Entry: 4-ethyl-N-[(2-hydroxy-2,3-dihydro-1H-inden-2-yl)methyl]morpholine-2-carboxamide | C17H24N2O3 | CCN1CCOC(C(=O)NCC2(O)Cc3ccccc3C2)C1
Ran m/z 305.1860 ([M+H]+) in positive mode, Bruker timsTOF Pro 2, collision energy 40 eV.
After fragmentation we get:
strong (>30%): 129.070 114.092
medium (5-30%): 84.081 128.062
weak (<5%): 127.055 86.097
